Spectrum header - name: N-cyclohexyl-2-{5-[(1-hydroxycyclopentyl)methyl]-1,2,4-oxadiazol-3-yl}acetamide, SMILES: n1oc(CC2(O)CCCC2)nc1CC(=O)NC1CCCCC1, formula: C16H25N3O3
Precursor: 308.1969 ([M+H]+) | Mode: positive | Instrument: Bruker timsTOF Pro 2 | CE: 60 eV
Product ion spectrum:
65.0387;5 [C5H5+],
67.0544;14 [C5H7+],
77.0389;32,
79.0545;62 [C6H7+],
81.0704;100 [C6H9+],
83.0237;4 [C3H3N2O+],
83.0860;8 [C6H11+],
91.0551;9,
93.0699;5,
94.0657;25 [C6H8N+],
97.0407;4 [C4H5N2O+],
100.0507;8 [C3H6N3O+],
107.0493;12 [C7H7O+],
108.0814;4 [C7H10N+],
109.0653;5 [C7H9O+],
111.0186;4 [C4H3N2O2+],
118.0654;7,
126.0301;4 [C4H4N3O2+],
191.0819;11 [C10H11N2O2+]
